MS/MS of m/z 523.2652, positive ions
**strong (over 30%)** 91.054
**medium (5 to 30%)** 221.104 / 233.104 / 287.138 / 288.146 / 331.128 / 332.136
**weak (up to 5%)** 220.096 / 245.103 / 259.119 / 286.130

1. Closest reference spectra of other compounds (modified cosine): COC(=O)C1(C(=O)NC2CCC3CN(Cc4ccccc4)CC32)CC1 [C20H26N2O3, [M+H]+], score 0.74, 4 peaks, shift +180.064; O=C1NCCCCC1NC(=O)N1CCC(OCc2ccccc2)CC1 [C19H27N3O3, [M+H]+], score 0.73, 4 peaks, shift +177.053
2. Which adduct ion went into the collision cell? [M+H]+
3. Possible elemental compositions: C18H44FN6O4PS2 (-1.5 ppm), C35H35FO3 (+1.7 ppm), C27H34N6O5 (-2.2 ppm), C18H41F2N6O5PS (+2.8 ppm), C29H44Cl2N2S (-4.4 ppm); 145 CHNOPSFCl formulas within 5 ppm
4. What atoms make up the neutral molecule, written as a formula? C27H34N6O5
5. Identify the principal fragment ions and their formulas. 332.136 C15H18N5O4+, 288.146 C14H18N5O2+, 287.138 C16H19N2O3+, 286.130 C14H16N5O2+, 245.103 C12H13N4O2+, 233.104 C11H13N4O2+, 221.104 C10H13N4O2+, 91.054 C7H7+
6. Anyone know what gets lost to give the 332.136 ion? C12H17NO
7. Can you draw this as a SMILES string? COc1cc2nc(N3CCN(C(=O)OCc4ccccc4)C(C(=O)NC(C)(C)C)C3)nc(N)c2cc1OC
8. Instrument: Orbitrap ID-X
9. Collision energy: NCE 45
